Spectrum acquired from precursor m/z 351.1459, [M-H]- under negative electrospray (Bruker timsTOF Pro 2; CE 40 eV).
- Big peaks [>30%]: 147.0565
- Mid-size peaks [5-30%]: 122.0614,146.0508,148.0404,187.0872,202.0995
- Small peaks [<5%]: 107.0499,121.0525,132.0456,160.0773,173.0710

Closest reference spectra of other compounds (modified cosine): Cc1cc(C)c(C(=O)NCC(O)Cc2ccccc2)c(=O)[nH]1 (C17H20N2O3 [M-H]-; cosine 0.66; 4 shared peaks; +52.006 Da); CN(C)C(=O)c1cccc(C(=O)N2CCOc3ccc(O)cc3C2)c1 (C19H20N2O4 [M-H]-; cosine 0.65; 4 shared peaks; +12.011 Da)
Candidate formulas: C19H20N4O3 (-1.0 ppm), C16H30Cl2N2S (+7.1 ppm), C17H27F3S2 (+7.2 ppm); 60 CHNOPSFCl formulas within 10 ppm
Which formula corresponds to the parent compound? C19H20N4O3
Major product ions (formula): 202.0995 C11H12N3O-; 187.0872 C11H11N2O-; 147.0565 C8H7N2O-
Q: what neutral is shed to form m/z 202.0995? C8H7NO2
rdbe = 12
Annotated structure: Cc1ccc2oc(NCC(O)CNc3nc4cc(C)ccc4o3)nc2c1
Identify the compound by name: 1,3-bis[(5-methyl-1,3-benzoxazol-2-yl)amino]propan-2-ol
